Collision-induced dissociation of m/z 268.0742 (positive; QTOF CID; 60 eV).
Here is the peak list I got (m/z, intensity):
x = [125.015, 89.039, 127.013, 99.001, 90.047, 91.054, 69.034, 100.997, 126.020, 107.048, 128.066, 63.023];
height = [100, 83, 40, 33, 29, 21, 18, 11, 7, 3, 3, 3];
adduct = [M+H-NH3]+
neutral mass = 284.0928
precursor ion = C13H15ClNO3+
diagnostic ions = 125.015 = chlorobenzyl
formula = C13H17ClN2O3
groups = amide, benzene ring, aryl chloride
smiles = Cc1cc(Cl)ccc1OCC(=O)NC(C)CC(N)=O
